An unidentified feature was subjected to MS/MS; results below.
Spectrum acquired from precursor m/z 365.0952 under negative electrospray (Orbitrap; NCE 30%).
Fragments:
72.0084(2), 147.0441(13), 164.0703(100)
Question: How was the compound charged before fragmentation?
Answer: [M-H]-
Question: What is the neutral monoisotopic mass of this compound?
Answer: 366.1038
Question: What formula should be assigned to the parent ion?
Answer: C20H17N2O3S-
Question: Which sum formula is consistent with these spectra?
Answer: C20H18N2O3S
Question: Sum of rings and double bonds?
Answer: 13
Question: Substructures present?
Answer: carboxylic acid; amide; benzene ring; thiazole
Question: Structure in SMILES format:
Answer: O=C(Cc1csc(-c2ccccc2)n1)NC(Cc1ccccc1)C(=O)O
